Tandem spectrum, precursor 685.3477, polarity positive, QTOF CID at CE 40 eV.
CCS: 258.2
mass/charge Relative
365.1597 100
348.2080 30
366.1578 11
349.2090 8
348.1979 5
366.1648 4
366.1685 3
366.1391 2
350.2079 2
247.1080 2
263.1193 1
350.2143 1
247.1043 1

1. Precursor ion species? [2M+H]+
2. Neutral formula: C18H22N4O3
3. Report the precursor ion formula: C36H45N8O6+
4. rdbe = 10
5. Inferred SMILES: O=C(CCCc1nc(-c2ccccc2)no1)NCC(=O)N1CCCC1
